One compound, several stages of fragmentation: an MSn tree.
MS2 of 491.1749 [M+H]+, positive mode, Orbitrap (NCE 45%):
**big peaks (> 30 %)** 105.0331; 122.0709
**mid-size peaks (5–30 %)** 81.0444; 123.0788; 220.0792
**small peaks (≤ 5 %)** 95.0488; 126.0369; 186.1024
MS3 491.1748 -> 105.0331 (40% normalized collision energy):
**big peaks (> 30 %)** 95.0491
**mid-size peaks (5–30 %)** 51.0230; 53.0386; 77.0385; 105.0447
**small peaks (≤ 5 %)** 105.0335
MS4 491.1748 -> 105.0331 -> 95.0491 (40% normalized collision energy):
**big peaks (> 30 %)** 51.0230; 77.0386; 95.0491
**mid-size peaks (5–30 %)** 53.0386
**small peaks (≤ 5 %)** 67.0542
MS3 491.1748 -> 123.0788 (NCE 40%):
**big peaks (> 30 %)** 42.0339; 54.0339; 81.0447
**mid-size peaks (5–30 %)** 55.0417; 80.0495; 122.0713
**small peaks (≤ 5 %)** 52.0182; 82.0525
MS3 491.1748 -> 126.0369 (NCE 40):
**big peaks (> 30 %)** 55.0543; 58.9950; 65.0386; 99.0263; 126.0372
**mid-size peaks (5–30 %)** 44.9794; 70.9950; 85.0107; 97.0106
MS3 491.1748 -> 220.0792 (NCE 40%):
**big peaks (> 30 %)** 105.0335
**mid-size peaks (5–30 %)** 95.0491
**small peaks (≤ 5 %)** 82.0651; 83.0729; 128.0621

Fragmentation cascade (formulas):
C26H27N4O4S+ -(C19H22N4O3S)-> C7H5O+
C26H27N4O4S+ -(C20H18NO4S)-> C6H9N3+
C26H27N4O4S+ -(C14H13N3O3)-> C12H14NOS+
- Elemental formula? C26H26N4O4S
- 2D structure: C(c1cnc(C)nc1N)N(C=O)C(C)=C(CCOC(=O)c1ccccc1)SC(=O)c1ccccc1
- Name: Bentiamine
